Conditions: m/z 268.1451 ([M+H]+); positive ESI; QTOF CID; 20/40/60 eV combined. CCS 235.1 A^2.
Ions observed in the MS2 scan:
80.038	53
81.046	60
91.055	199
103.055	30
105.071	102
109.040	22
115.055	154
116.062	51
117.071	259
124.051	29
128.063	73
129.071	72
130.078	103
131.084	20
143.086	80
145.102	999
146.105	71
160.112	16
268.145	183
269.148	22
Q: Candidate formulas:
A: C8H19ClFN7 (+1.4 ppm), C16H17N3O (+2.5 ppm), C8H21N5O3S (+4.9 ppm), C9H14FN9 (+8.2 ppm); 11 CHNOPSFCl formulas within 10 ppm
Q: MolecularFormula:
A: C16H17N3O
Q: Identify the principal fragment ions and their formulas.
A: 145.102 C11H13+; 130.078 C10H10+; 117.071 C9H9+; 115.055 C9H7+; 91.055 C7H7+
Q: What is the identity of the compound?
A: N-[(1,2,3,4-tetrahydronaphthalen-1-yl)methyl]pyrazine-2-carboxamide
Q: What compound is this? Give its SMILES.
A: O=C(NCC1CCCc2ccccc21)c1cnccn1
